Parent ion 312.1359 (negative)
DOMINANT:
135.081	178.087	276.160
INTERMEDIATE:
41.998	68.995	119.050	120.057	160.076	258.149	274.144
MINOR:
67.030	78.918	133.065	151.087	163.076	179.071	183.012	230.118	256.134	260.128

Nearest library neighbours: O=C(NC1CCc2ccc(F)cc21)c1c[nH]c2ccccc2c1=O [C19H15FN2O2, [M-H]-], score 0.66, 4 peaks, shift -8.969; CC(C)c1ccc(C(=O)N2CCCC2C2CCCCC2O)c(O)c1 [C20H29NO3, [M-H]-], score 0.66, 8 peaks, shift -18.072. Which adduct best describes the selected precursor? [M+Cl]-. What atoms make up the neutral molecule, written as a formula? C16H23NO3. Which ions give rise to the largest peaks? 276.160 C16H22NO3-, 258.149 C16H20NO2-, 178.087 C10H12NO2-, 160.076 C10H10NO-, 135.081 C9H11O-. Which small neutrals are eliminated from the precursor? ClH (hydrogen chloride) to 276.160. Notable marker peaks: 41.998 = cyanate. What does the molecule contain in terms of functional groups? amide; phenol; alcohol; benzene ring. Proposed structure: CC(C)c1ccc(C(=O)NC2CCCCC2O)c(O)c1. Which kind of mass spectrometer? Orbitrap ID-X. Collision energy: 60% (normalized).
